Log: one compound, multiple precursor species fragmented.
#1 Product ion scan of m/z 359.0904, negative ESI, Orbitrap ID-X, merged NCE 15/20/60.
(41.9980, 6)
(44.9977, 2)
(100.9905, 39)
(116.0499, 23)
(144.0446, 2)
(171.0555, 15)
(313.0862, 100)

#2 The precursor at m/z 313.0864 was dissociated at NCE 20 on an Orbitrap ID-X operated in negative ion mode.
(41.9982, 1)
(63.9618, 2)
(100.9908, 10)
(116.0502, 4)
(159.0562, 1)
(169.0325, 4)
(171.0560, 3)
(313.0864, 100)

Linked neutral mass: 314.0922 from 359.0904 as [M+HCOO]-; 314.0937 from 313.0864 as [M-H]-
Q: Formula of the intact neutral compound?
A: C16H15ClN4O
Q: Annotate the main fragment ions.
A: from the [M-H]- precursor, 171.0560 C10H7N2O-; 116.0502 C8H6N-; 100.9908 C3H2ClN2-
Q: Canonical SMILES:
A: O=C(c1cc2ccccc2[nH]1)N1CC(Cn2cc(Cl)cn2)C1
Q: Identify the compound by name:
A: 2-{3-[(4-chloro-1H-pyrazol-1-yl)methyl]azetidine-1-carbonyl}-1H-indole
